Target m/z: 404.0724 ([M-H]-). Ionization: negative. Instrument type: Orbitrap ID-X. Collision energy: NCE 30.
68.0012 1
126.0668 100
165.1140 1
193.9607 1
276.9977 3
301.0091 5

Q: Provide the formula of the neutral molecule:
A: C17H20BrN5O2
Q: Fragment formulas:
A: 301.0091 C13H10BrN4-, 276.9977 C12H10BrN2O-, 126.0668 C5H8N3O-
Q: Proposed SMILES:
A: CN(C)Cc1nc(C(C)(C)NC(=O)c2cc3ccc(Br)cc3[nH]2)no1
